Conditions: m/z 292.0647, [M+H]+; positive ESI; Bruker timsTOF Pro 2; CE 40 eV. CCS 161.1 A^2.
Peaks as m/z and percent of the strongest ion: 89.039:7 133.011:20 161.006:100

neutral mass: 291.0565
precursor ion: C14H14NO4S+
formula: C14H13NO4S
rdbe: 9
smiles: O=C(O)C1CN(C(=O)c2csc3ccccc23)CCO1
